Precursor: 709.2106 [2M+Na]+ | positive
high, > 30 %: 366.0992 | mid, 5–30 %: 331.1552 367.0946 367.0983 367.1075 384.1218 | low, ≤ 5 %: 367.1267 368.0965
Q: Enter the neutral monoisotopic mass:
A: 343.1103
Q: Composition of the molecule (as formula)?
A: C16H17N5O2S
Q: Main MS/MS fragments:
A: 366.0992 C16H17N5NaO2S+
Q: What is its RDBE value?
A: 11
Q: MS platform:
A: Bruker timsTOF Pro 2
Q: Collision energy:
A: 20 eV
Q: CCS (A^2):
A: 271.5
